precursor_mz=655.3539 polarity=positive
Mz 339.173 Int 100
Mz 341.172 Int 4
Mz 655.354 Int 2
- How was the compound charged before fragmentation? [2M+Na]+
- Top-ranked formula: C15H28N2O3S
- MS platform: Bruker timsTOF Pro 2
- Collision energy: stepped 20/40/60 eV
- CCS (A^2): 245.1
